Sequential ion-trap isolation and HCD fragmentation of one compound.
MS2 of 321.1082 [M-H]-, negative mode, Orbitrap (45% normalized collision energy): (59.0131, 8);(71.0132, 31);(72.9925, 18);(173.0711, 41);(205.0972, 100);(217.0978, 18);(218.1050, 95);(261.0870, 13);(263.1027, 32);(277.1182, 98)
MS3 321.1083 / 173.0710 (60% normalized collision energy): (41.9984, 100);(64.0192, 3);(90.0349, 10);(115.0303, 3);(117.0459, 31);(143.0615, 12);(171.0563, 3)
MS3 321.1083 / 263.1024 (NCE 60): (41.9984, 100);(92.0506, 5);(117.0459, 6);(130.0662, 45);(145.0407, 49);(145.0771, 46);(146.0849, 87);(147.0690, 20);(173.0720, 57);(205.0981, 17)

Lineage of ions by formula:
C15H17N2O6-, minus C5H8O5 gives C10H9N2O-
C15H17N2O6-, minus C2H2O2 gives C13H15N2O4-
Molecular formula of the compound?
C15H18N2O6
Canonical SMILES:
COC(=O)N1CCCc2cc(NC(=O)COCC(=O)O)ccc21
Compound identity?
(2-{[1-(methoxycarbonyl)-1,2,3,4-tetrahydroquinolin-6-yl]amino}-2-oxoethoxy)acetic acid
